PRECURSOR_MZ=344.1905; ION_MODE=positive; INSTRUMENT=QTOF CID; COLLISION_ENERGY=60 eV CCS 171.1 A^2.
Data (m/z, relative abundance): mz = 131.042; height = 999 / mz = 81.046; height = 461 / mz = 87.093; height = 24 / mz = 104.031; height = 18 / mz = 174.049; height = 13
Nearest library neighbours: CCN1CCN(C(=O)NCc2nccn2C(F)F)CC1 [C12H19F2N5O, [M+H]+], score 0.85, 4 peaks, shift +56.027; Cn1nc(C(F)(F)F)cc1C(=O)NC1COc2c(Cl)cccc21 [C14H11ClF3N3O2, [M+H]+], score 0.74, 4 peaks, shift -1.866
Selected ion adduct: [M+H]+
Exact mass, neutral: 343.1820
Elemental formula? C15H23F2N5O2
Which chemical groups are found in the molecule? amide, urea, piperazine, imidazole
Structure, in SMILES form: O=C(N1CCN(C(=O)NCc2nccn2C(F)F)CC1)C(C)(C)C
